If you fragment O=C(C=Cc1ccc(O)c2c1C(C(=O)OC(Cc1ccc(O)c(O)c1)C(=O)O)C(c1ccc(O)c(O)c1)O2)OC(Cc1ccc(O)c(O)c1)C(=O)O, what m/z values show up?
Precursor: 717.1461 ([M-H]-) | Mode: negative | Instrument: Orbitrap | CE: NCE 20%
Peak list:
- 197.0451 (30) "C9H9O5-"
- 295.0602 (121) "C17H11O5-"
- 321.0396 (999) "C18H9O6-"
- 339.0504 (193) "C18H11O7-"
- 519.0928 (541) "C27H19O11-"
